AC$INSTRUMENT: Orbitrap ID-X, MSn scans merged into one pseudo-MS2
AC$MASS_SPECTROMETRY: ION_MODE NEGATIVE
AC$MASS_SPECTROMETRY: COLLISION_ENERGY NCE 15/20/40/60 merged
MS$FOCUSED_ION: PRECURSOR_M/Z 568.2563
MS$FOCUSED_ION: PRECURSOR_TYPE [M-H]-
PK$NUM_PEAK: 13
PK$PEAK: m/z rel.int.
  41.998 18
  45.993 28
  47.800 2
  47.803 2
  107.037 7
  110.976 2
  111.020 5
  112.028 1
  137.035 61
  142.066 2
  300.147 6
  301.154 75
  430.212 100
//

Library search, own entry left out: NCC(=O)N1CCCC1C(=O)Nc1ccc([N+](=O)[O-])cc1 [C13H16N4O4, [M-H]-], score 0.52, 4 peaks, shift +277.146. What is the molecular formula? C32H35N5O5. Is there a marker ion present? 41.998 = cyanate. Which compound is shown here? ML-18. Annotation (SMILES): COc1ccc(C2(CNC(=O)C(Cc3c[nH]c4ccccc34)NC(=O)Nc3ccc([N+](=O)[O-])cc3)CCCCC2)cc1.
